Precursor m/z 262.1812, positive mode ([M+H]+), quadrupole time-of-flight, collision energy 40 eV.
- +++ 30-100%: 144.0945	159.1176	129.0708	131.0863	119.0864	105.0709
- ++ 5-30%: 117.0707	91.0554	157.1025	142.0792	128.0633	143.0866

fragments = 159.1176 C12H15+; 144.0945 C11H12+; 129.0708 C10H9+
diagnostic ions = 91.0554 = benzyl/tropylium
formula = C16H23NO2
groups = carboxylic acid, tertiary amine, benzene ring, pyrrolidine
smiles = Cc1cccc(C2CCCN2CCCC(=O)O)c1C
name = 4-[2-(2,3-dimethylphenyl)pyrrolidin-1-yl]butanoic acid
